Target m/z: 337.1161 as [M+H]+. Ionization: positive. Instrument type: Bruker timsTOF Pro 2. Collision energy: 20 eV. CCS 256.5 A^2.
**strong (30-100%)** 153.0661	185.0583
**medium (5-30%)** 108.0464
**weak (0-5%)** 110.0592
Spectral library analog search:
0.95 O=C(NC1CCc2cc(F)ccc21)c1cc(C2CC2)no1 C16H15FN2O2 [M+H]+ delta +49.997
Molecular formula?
C17H15F3N2O2
Peak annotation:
185.0583 C10H8F3+, 153.0661 C7H9N2O2+, 110.0592 C6H8NO+
What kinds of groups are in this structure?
amide; benzene ring; trifluoromethyl
Structural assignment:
O=C(NC1(C(F)(F)F)CCc2ccccc21)c1cc(C2CC2)no1
